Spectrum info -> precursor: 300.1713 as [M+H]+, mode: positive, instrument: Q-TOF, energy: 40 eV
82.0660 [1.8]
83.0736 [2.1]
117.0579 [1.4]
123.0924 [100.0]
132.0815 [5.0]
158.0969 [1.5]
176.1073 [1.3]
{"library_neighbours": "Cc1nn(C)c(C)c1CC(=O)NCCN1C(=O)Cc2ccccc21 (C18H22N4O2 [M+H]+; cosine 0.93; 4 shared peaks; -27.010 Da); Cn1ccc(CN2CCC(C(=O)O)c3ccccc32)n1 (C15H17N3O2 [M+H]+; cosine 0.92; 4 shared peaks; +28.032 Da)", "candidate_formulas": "C9H23ClFN7O (+1.2 ppm), C17H21N3O2 (+2.2 ppm), C11H26ClN3O4 (+9.5 ppm), C12H19F2N7 (-9.9 ppm); 22 CHNOPSFCl formulas within 10 ppm", "formula": "C17H21N3O2", "precursor_ion": "C17H22N3O2+", "smiles": "n1[nH]c(C)c(C(C)C(=O)N2CC(CO)c3ccccc32)c1C"}
